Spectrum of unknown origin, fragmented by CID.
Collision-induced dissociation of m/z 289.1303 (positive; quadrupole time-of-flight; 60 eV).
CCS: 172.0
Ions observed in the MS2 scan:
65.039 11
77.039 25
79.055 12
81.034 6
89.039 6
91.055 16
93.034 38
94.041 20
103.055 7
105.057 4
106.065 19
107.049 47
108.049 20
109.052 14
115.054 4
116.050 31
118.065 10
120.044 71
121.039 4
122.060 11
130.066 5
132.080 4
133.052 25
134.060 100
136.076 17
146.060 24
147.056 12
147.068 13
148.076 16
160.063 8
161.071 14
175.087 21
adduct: [M+H]+
formula: C14H16N4O3
smiles: Cc1nc(C(=O)N2CCN(c3ccc(O)cc3)CC2)no1
